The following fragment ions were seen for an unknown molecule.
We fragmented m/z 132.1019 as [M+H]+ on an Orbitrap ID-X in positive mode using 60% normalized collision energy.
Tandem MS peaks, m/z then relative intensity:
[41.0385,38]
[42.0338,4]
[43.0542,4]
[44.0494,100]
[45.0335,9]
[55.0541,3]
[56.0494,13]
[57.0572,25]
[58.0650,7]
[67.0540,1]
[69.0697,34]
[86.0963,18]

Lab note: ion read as [M+H]+, so M = 132.1019 - 1.0073 = 131.0946 Da.
Formula: C6H13NO2 | error 0.0 ppm | RDBE 1 | only hit within 5 ppm
Reading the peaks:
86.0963 C5H12N+, loss of formic acid (or H2O + CO) (CH2O2); leucine/isoleucine immonium
69.0697 C5H9+, loss of CH5NO2
57.0572 C3H7N+, loss of C3H7O2
44.0494 C2H6N+, loss of C4H8O2
41.0385 C3H5+, loss of C3H9NO2
Which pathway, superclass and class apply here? Amino acids and Peptides / Small peptides
Has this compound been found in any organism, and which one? Caenorhabditis elegans, Homo sapiens and others
Conclusion: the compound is C(N)(C(=O)O)C(C)CC, formula C6H13NO2.
